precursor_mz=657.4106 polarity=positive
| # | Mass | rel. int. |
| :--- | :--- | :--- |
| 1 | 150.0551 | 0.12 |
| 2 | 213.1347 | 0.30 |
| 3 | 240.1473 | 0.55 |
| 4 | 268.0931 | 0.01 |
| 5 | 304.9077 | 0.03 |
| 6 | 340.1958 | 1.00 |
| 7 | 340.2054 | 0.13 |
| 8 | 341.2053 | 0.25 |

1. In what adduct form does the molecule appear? [2M+Na]+
2. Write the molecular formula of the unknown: C18H27N3O2
3. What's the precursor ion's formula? C36H54N6NaO4+
4. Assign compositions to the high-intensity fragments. 240.1473 C13H19N3Na+, 150.0551 C8H8NO2+
5. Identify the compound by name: 4-[methyl(phenyl)amino]-N-[(3-methyloxetan-3-yl)methyl]piperidine-1-carboxamide
6. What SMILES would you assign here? CN(c1ccccc1)C1CCN(C(=O)NCC2(C)COC2)CC1
7. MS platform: Bruker timsTOF Pro 2
8. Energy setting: 60 eV
9. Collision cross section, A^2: 265.8
